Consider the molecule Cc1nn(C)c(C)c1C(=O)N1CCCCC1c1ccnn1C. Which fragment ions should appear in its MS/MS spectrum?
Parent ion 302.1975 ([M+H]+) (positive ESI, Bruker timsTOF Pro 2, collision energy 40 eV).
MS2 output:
ProductMz: 50.0150 74.0626 86.0072 94.0646 131.0826 137.0713 151.0531 179.1554
relative abundance: 4 4 4 34 4 100 4 4
